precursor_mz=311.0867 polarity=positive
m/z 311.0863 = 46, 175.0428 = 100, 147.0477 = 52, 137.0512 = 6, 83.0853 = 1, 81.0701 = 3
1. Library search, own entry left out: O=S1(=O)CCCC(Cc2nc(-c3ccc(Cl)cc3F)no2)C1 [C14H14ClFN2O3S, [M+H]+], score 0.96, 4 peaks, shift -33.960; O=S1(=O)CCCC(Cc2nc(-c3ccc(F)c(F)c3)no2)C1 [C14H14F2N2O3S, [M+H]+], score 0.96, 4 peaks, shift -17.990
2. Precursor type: [M+H]+
3. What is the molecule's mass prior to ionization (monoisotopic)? 310.0787
4. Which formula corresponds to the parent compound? C14H15FN2O3S
5. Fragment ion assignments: 147.0477 C6H11O2S+, 137.0512 C7H6FN2+
6. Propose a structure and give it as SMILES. O=S1(=O)CCCC(Cc2nc(-c3ccccc3F)no2)C1
7. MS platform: Bruker timsTOF Pro 2
8. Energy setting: 20 eV
9. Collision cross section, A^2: 163.3
